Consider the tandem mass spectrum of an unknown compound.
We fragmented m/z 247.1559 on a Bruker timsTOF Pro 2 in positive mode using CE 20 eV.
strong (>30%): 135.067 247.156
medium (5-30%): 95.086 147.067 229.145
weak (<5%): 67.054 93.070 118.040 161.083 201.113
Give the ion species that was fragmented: [M+H]+. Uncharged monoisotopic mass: 246.1481. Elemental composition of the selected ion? C13H19N4O+. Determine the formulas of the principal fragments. 229.145 C13H17N4+; 147.067 C7H7N4+; 135.067 C6H7N4+; 95.086 C7H11+; 67.054 C5H7+. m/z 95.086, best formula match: C7H11+. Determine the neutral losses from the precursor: H2O (water) to 229.145. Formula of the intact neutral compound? C13H18N4O. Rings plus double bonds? 7. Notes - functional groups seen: alcohol, aniline nitrogen, nitrile, pyridine. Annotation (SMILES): N#Cc1ccc(NC(CO)CC2CCC2)nc1N.
